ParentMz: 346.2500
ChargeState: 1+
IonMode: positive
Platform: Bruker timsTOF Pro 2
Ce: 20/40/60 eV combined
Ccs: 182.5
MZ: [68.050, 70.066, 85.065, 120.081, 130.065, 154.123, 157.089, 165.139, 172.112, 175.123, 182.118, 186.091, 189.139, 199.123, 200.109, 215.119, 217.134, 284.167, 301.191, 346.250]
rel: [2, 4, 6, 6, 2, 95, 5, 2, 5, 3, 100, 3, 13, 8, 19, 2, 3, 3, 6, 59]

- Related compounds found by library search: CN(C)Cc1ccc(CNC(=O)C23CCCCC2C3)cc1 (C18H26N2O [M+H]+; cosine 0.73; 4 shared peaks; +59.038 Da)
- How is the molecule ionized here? [M+H]+
- Which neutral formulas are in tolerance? C13H31N9S (+1.2 ppm), C19H36ClNO2 (-2.1 ppm), C20H31N3O2 (+3.2 ppm); 13 CHNOPSFCl formulas within 10 ppm
- MolecularFormula: C20H31N3O2
- Annotated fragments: 200.109 C13H14NO+; 182.118 C10H16NO2+; 154.123 C9H16NO+
- How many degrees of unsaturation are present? 7
- Structural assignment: Cc1cc(CN(C)C)cc(NC(=O)C2CCCN2C(=O)C(C)(C)C)c1
